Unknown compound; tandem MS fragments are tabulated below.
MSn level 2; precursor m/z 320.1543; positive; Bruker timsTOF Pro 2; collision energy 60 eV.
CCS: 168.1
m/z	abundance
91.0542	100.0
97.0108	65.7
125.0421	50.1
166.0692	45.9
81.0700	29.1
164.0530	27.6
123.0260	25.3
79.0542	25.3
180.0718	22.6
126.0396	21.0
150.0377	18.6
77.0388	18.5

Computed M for [M+H]+: 320.1543 - 1.0073 = 319.1470
Note: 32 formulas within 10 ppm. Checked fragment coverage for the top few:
C15H21N5OS +1.1 ppm, 95%
C12H22FN5O2S -2.5 ppm, 95%
C13H26N3O2PS -4.1 ppm, 95%
C14H25NO5S +5.3 ppm, 85%
C12H25N5OS2 -9.5 ppm, 85%
Rather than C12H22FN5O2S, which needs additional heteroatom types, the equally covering C15H21N5OS is selected (+1.1 ppm, RDBE 8).
Can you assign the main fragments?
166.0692 C9H12NS+, loss of C6H10N4O
164.0530 C9H10NS+, loss of C6H12N4O
125.0421 C7H9S+, loss of C8H13N5O
123.0260 C7H7S+, loss of C8H15N5O
97.0108 C5H5S+, loss of C10H17N5O
81.0700 C6H9+, loss of C9H13N5OS
79.0542 C6H7+, loss of C9H15N5OS
Our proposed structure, Cc1nc2c(s1)CCCC2CN(C)C(=O)C(C)n1cncn1, matches the formula C15H21N5OS.
Isomers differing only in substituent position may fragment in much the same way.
